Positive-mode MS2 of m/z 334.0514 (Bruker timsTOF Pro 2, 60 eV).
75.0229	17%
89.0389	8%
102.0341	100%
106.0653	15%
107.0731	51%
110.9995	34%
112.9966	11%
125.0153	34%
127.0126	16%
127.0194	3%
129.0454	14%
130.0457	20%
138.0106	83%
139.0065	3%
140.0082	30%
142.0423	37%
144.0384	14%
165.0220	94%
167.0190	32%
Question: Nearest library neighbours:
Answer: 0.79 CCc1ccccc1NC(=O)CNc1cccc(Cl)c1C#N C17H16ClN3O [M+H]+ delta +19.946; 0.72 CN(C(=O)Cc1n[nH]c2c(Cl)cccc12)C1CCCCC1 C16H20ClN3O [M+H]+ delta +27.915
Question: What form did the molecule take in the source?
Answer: [M+H]+
Question: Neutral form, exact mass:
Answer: 333.0436
Question: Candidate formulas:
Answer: C16H13Cl2N3O (+1.7 ppm), C16H9F2NO5 (-2.3 ppm), C7H11F4N7S2 (-3.7 ppm), C7H14ClF2N7S2 (+9.8 ppm); 92 CHNOPSFCl formulas within 10 ppm
Question: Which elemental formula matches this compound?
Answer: C16H13Cl2N3O
Question: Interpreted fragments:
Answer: 165.0220 C8H6ClN2+, 142.0423 C7H9ClN+, 138.0106 C7H5ClN+, 125.0153 C7H6Cl+, 110.9995 C6H4Cl+, 107.0731 C7H9N+, 102.0341 C7H4N+, 75.0229 C6H3+
Question: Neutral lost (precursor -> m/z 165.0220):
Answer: C8H8ClNO
Question: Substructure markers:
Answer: 125.0153 = chlorobenzyl
Question: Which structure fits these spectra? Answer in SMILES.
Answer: Cc1c(Cl)cccc1NC(=O)CNc1cccc(Cl)c1C#N
